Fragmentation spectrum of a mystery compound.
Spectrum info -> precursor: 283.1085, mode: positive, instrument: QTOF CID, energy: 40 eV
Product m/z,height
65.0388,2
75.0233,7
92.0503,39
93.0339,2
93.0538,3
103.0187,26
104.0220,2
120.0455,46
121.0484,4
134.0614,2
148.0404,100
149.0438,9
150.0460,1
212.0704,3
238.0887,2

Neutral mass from [M+H]+: 283.1085 - 1.0073 = 282.1012 Da.
Got 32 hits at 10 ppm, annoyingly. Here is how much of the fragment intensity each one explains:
C13H15FN2O4 -1.3 ppm, 92%
C16H14N2O3 +2.8 ppm, 92%
C10H15N6O2P +6.4 ppm, 93%
C9H11FN8O2 +8.2 ppm, 93%
C13H18N2O3S -9.2 ppm, 91%
Parsimony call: C16H14N2O3 (+2.8 ppm, RDBE 11) beats C10H15N6O2P, which covers the fragments equally but needs more heteroatom kinds.
Explained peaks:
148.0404 C8H6NO2+, loss of C8H9NO
120.0455 C7H6NO+, loss of C9H9NO2
103.0187 C7H3O+, loss of C9H12N2O2
92.0503 C6H6N+, loss of C10H9NO3
75.0233 C6H3+, loss of C10H12N2O3
Substructures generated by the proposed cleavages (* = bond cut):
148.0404 *C(=O)c1cccc(C(N)=O)c1
120.0455 *c1cccc(C(N)=O)c1
It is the C16H14N2O3 compound drawn as c1ccc2c(c1)N(C(=O)c1cccc(C(N)=O)c1)CCO2.
